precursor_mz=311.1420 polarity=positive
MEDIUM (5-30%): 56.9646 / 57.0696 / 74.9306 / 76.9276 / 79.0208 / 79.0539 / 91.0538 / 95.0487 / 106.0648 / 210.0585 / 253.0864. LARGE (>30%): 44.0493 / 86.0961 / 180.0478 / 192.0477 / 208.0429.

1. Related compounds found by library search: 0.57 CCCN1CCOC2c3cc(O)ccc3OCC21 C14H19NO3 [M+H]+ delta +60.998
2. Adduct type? [M+H]+
3. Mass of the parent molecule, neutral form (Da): 310.1351
4. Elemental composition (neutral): C15H22N2O3S
5. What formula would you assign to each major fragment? 192.0477 C10H10NOS+; 86.0961 C5H12N+; 44.0493 C2H6N+
6. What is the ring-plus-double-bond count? 6
7. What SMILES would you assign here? CCCCNCC(=O)Nc1sc2c(c1C(=O)O)CCCC2
8. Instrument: Orbitrap ID-X
9. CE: NCE 60
